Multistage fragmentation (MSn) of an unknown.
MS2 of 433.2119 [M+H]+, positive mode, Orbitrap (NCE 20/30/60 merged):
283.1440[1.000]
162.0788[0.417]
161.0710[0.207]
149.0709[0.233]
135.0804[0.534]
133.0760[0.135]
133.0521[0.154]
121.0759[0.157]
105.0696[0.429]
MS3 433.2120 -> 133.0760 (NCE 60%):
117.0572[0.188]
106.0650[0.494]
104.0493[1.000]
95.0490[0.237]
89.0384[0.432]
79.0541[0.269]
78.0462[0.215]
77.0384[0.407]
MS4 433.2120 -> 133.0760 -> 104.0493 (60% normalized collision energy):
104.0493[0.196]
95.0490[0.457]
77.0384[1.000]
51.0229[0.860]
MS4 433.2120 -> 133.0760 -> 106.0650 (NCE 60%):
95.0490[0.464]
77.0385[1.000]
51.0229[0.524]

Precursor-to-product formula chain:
C26H29N2O4+ -(C18H20O4)-> C8H9N2+ -(CH3N)-> C7H6N+
C26H29N2O4+ -(C18H20O4)-> C8H9N2+ -(CHN)-> C7H8N+
Candidate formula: C26H28N2O4. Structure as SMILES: Cc1cccc(C)c1OCC(=O)Nc1cccc(NC(=O)COc2c(C)cccc2C)c1.
